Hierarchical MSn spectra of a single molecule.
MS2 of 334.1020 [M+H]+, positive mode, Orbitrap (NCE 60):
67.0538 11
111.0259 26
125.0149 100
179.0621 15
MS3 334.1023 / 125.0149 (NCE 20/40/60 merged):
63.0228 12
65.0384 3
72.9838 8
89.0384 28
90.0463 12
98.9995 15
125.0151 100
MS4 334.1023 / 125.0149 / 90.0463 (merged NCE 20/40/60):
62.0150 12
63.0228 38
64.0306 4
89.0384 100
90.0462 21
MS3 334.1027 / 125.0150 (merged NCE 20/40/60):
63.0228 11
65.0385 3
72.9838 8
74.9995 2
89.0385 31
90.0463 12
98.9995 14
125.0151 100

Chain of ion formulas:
C18H21ClNOS+, minus C11H15NOS gives C7H6Cl+, minus Cl gives C7H6+
formula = C18H20ClNOS
smiles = C1(C(=O)NCCc2ccsc2)(c2ccc(Cl)cc2)CCCC1
